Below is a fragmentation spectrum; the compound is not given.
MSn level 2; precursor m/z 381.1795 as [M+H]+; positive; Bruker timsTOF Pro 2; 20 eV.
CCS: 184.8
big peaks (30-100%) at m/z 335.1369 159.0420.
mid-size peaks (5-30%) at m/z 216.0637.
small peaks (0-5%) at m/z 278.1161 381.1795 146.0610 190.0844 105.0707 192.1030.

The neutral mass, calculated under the [M+H]+ assumption, is 381.1795 - 1.0073 = 380.1722 Da.
86 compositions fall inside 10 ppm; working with C20H23F3N2O2 (+2.8 ppm; RDBE 9).
So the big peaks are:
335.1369 C18H18F3N2O+, loss of ethanol (C2H6O)
216.0637 C10H9F3NO+, loss of C10H15NO
190.0844 C9H11F3N+, loss of C11H13NO2
159.0420 C8H6F3+, loss of C12H18N2O2
Pretty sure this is 3-{[2-(ethoxymethyl)phenyl]methyl}-1-methyl-1-{[4-(trifluoromethyl)phenyl]methyl}urea, C20H23F3N2O2, SMILES CCOCc1ccccc1CNC(=O)N(C)Cc1ccc(C(F)(F)F)cc1.
